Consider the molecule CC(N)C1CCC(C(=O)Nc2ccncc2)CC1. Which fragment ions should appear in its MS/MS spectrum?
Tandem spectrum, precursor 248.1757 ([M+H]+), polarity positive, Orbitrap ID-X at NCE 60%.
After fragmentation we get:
>30%: 95.060 [C5H7N2+] | 5-30%: 44.049 [C2H6N+]	67.054 [C5H7+]	96.044 [C5H6NO+]	109.101 [C8H13+] | <5%: 81.070 [C6H9+]
